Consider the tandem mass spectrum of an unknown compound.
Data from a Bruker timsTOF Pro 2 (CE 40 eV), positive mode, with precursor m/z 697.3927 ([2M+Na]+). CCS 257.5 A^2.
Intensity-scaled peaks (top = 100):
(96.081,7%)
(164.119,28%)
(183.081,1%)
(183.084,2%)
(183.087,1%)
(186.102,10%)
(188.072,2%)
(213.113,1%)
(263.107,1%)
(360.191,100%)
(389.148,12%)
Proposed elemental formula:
C18H23N7
Deduced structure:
c1(C)cccc(C)c1-n1nnnc1CN1CCCC1Cn1cccn1
Compound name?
1-(2,6-dimethylphenyl)-5-({2-[(1H-pyrazol-1-yl)methyl]pyrrolidin-1-yl}methyl)-1H-1,2,3,4-tetrazole
